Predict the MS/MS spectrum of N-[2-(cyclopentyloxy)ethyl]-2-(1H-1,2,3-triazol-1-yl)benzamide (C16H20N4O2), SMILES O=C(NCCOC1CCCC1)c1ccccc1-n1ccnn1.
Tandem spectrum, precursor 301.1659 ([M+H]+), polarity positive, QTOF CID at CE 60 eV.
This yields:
strong (>30%): 89.039 [C7H5+] 116.050 [C8H6N+]
medium (5-30%): 77.039 [C6H5+] 102.034 [C7H4N+] 104.027 119.061 143.061 144.045 [C9H6NO+]
